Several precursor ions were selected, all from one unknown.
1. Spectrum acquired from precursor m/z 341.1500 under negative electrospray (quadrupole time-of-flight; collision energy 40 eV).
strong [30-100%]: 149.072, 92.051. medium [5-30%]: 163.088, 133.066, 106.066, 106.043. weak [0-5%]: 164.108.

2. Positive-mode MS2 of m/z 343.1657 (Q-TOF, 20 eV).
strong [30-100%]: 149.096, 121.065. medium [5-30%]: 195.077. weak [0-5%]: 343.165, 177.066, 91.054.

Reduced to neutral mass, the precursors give 342.1573 from 341.1500 as [M-H]-; 342.1584 from 343.1657 as [M+H]+.
- Empirical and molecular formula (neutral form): C19H22N2O4
- Which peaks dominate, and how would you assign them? from the [M+H]+ precursor, 195.077 C9H11N2O3+; 149.096 C10H13O+; 121.065 C8H9O+
- SMILES: COc1ccccc1CC(C)N(C)C(=O)c1ccc(C(=O)O)c(C)n1
